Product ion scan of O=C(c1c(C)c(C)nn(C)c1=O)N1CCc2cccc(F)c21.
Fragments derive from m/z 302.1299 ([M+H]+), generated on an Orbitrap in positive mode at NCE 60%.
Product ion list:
+++ > 30 %: [65.0384 80.0492 108.0442 [C6H6NO+] 136.0391 [C7H6NO2+] 137.0708 [C7H9N2O+]]
++ 5–30 %: [56.0493]
